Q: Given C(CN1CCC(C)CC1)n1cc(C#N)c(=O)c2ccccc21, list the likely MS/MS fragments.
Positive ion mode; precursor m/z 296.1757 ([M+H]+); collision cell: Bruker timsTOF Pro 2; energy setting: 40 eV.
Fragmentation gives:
major (over 30%): [126.128 [C8H16N+]]
moderate (5 to 30%): [84.082 [C5H10N+] 197.072 [C12H9N2O+] 98.097 [C6H12N+] 296.177 [C18H22N3O+]]
minor (up to 5%): [99.105 [C6H13N+] 171.056 [C10H7N2O+] 112.112 [C7H14N+] 130.066 [C9H8N+]]
Collision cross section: 170.5
